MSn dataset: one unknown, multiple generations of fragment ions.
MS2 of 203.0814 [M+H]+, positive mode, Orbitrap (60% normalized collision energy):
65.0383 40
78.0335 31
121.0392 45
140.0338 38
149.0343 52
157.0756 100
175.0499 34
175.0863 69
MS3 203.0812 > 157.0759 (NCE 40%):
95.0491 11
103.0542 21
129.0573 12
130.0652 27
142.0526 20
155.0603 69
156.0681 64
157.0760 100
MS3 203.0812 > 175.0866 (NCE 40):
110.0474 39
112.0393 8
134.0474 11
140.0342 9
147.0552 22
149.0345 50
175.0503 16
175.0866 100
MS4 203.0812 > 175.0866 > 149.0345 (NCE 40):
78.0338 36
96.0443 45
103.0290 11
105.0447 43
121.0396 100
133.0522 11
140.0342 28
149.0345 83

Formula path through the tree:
C11H11N2O2+ -(CH2O2)-> C10H9N2+
C11H11N2O2+ -(CO)-> C10H11N2O+
FORMULA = C11H10N2O2
SMILES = O=C(O)c1ccc2nc(C3CC3)cn2c1
